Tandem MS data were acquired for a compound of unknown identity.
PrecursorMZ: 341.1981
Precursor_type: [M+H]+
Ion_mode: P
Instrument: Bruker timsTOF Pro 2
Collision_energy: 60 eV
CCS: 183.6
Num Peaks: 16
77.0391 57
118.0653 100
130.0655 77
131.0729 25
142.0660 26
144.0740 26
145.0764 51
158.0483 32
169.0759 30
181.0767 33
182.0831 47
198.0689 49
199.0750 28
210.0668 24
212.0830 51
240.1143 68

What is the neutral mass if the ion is [M+H]+? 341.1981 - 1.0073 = 340.1908 Da.
Within 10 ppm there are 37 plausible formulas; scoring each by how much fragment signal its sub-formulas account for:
C12H24N10S +0.6 ppm, 81%
C17H29N2O3P -2.2 ppm, 76%
C19H24N4O2 +2.6 ppm, 96%
C14H25ClN8 +5.2 ppm, 78%
The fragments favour C19H24N4O2 (+2.6 ppm; RDBE 10).
Main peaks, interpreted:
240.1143 C14H14N3O+, loss of C5H11NO
212.0830 C12H10N3O+, loss of C7H15NO
210.0668 C12H8N3O+, loss of C7H17NO
182.0831 C12H10N2+, loss of C7H15N2O2
181.0767 C12H9N2+, loss of C7H16N2O2
169.0759 C11H9N2+, loss of C8H16N2O2
142.0660 C10H8N+, loss of C9H17N3O2
77.0391 C6H5+, loss of C13H20N4O2; phenyl
Here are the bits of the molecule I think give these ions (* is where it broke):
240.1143 *C(=O)Nc1c(C)c(C2CC2)nn1-c1ccccc1
182.0831 *c1c(C2CC2)nn(-c2ccccc2)c1*
181.0767 *c1c(C2CC2)nn(-c2ccccc2)c1*
77.0391 *c1ccccc1
Spectrum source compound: Cc1c(C2CC2)nn(-c2ccccc2)c1NC(=O)N1CCCC(O)C1, C19H24N4O2.
